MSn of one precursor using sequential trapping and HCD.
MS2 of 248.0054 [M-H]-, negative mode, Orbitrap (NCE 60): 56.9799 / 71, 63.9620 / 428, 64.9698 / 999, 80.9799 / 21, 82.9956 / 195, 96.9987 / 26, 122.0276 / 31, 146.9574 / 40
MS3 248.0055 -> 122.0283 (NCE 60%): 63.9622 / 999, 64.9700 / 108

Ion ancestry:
C8H10NO4S2- -(C5H2O2S)-> C3H8NO2S-
Neutral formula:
C8H11NO4S2
Suggested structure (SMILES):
CCCNS(=O)(=O)c1csc(C(=O)O)c1
